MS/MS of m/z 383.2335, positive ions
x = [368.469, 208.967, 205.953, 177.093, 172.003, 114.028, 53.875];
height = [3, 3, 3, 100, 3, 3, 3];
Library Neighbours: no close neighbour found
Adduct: [M+H]+
Candidate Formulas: C23H30N2O3 (+1.5 ppm), C15H34N4O5S (+3.2 ppm), C12H30N8O6 (-6.8 ppm), C20H32ClFN4 (-9.8 ppm), C19H34N4S2 (+9.8 ppm); 48 CHNOPSFCl formulas within 10 ppm
Formula: C23H30N2O3
Rdbe: 10
Smiles: COc1cc2c(cc1CNCc1ccc(CN3CCOCC3)cc1)OC(C)C2
Instrument: Bruker timsTOF Pro 2
Collision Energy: 20 eV
Ccs: 209.5
